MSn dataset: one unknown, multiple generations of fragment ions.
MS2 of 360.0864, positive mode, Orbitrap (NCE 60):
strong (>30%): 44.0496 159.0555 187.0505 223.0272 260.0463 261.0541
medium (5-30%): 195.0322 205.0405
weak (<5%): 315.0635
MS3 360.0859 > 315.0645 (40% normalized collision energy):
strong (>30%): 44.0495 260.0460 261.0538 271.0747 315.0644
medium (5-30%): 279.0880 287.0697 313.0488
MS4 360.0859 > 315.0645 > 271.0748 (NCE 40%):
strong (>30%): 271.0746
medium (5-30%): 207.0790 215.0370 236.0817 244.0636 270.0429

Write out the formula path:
C16H15ClN5O3+ -(CH3NO)-> C15H12ClN4O2+ -(CO2)-> C14H12ClN4+
In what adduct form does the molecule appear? [M+H]+. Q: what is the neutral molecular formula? C16H14ClN5O3. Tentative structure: NC(=O)c1ccc(NC(=O)c2ccc(Cl)c(N3CCNC3=O)c2)cn1.
